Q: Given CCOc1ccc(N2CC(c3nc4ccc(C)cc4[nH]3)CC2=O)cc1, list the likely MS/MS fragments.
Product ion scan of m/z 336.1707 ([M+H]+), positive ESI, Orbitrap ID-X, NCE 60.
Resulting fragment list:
- 122.0597 100
- 150.0910 85
- 192.0212 46
- 145.0757 24
- 187.0864 16
- 159.0914 9
- 164.0263 7
- 128.1071 7
- 94.0410 6
- 95.0488 3
- 100.0757 3
